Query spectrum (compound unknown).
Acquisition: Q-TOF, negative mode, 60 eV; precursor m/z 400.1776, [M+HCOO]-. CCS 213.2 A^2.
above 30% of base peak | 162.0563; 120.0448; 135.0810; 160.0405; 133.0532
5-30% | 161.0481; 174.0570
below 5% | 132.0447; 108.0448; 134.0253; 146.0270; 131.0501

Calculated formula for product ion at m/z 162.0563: C9H8NO2-
Loss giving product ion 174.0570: C12H18O4
Which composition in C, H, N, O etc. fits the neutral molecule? C21H25NO4
Equivalents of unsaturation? 10
Does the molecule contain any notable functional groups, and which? lactam, alcohol, benzene ring
Proposed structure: CC(C)c1ccccc1OCC(O)COc1ccc2c(c1)NC(=O)CC2
